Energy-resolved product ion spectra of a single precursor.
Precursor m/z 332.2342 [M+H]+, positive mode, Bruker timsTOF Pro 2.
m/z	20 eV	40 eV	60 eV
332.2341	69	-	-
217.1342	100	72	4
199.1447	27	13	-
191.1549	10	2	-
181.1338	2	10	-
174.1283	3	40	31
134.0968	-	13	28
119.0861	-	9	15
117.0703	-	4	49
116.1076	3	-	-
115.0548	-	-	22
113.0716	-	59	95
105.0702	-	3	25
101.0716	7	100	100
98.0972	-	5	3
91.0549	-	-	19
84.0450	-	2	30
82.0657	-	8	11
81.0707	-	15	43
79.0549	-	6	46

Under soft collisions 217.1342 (C13H17N2O+) leads; under hard collisions 101.0716 (C4H9N2O+) leads.
fragments	217.1342 C13H17N2O+, 199.1447 C10H19N2O2+, 181.1338 C10H17N2O+, 174.1283 C12H16N+, 134.0968 C9H12N+, 119.0861 C9H11+, 117.0703 C9H9+, 115.0548 C9H7+
formula	C19H29N3O2
smiles	CC(CNC(=O)NC(C)C1(CO)CC1)N1CCc2ccccc2C1
name	3-{1-[1-(hydroxymethyl)cyclopropyl]ethyl}-1-[2-(1,2,3,4-tetrahydroisoquinolin-2-yl)propyl]urea
